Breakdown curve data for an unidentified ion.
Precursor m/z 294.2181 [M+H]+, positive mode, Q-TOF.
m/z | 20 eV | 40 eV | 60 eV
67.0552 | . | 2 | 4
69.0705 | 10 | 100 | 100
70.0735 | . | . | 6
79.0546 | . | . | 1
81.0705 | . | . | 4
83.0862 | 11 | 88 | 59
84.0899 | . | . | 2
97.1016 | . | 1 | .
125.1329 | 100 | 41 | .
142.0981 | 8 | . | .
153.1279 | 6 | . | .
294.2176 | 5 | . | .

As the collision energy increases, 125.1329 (C9H17+) gives way to 69.0705 (C5H9+) as the dominant ion.
{"fragments": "125.1329 C9H17+; 83.0862 C6H11+; 69.0705 C5H9+", "formula": "C16H27N3O2", "name": "N,3,3,5-tetramethyl-N-[1-(3-methyl-1,2,4-oxadiazol-5-yl)ethyl]cyclohexane-1-carboxamide", "smiles": "Cc1noc(C(C)N(C)C(=O)C2CC(C)CC(C)(C)C2)n1"}
